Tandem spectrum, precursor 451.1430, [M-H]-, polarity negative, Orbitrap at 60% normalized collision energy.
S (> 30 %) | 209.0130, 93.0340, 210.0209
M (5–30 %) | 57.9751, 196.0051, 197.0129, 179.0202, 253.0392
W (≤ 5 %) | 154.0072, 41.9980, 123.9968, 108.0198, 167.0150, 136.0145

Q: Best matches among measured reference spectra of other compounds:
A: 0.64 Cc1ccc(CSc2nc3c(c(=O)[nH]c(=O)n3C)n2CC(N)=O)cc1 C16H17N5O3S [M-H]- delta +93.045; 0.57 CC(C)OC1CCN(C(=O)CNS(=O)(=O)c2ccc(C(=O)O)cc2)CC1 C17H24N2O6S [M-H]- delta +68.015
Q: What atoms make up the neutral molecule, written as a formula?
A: C23H24N4O4S
Q: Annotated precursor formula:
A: C23H23N4O4S-
Q: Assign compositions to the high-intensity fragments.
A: 209.0130 C7H5N4O2S-, 197.0129 C6H5N4O2S-, 93.0340 C6H5O-
Q: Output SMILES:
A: Cn1c(=O)[nH]c(=O)c2c1nc(SCCc1ccccc1)n2CC(O)COc1ccccc1
